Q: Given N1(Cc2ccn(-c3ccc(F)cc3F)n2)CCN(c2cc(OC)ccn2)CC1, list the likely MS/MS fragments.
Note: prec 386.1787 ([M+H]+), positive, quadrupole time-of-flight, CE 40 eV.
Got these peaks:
108.045 33
125.072 22
136.064 20
151.087 999
153.039 28
166.047 36
177.103 148
193.058 570
343.137 32
Collision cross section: 189.1
